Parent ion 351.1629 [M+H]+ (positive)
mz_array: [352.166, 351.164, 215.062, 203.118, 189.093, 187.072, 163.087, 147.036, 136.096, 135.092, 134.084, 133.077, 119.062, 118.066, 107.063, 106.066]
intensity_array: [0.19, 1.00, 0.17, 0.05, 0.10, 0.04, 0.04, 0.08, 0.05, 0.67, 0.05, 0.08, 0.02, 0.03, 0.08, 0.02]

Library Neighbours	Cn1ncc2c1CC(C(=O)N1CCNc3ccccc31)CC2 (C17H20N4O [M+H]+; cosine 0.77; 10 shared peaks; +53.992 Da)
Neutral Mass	350.1543
Formula	C20H19FN4O
Precursor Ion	C20H20FN4O+
Fragments	215.062 C12H8FN2O+; 203.118 C12H15N2O+; 163.087 C9H11N2O+; 147.036 C8H4FN2+; 135.092 C8H11N2+; 134.084 C8H10N2+; 133.077 C8H9N2+; 118.066 C8H8N+
Smiles	N#Cc1ccc(N2CCC(C(=O)N3CCCc4ncccc43)C2)c(F)c1
Instrument	Bruker timsTOF Pro 2
Collision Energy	stepped 20/40/60 eV
